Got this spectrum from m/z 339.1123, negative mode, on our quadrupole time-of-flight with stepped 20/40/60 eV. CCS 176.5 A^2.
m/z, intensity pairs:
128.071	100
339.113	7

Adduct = [M-H]-
Neutral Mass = 340.1190
Formula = C16H21ClN2O4
Precursor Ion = C16H20ClN2O4-
Groups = carboxylic acid, methoxy, urea, benzene ring, piperidine, aryl chloride
Smiles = COc1cc(CCNC(=O)N2CCCC(C(=O)O)C2)ccc1Cl
